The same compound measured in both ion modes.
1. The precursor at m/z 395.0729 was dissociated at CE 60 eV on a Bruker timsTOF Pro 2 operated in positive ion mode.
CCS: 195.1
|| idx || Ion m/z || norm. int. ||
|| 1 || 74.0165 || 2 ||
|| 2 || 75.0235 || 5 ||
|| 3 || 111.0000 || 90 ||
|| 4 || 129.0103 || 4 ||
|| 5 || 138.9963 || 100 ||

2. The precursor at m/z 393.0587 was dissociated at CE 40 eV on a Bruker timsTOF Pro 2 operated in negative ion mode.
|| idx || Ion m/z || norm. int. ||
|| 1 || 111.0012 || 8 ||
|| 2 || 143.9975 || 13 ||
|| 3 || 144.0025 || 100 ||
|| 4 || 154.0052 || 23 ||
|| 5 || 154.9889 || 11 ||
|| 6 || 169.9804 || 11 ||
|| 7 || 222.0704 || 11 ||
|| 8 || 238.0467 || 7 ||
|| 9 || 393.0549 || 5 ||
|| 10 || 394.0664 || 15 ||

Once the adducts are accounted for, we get 394.0656 from 395.0729 as [M+H]+, 394.0660 from 393.0587 as [M-H]-.
Which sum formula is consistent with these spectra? C19H17Cl2FN2O2. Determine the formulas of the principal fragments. from the [M+H]+ precursor, 111.0000 C6H4Cl+. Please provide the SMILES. O=C(Nc1ccc(F)c(Cl)c1)C1CCN(C(=O)c2ccc(Cl)cc2)CC1.
